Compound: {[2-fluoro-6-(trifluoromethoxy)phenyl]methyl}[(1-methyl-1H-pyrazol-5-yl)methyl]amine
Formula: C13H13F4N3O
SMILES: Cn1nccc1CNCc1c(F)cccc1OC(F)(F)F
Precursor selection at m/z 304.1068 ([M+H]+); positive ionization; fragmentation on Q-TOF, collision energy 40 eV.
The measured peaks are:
    Peak m/z       height
-------------------------
     83.0613           10
     95.0610          100
    127.0359            7
    193.0279           10
